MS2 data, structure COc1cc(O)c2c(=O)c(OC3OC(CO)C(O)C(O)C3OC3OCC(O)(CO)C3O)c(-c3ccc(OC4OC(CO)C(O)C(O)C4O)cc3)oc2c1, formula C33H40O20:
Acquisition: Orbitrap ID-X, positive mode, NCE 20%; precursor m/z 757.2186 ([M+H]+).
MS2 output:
1) 85.0280 -- 3
2) 97.0279 -- 2
3) 115.0385 -- 6
4) 133.0491 -- 8
5) 145.0490 -- 3
6) 301.0708 -- 69
7) 463.1228 -- 100
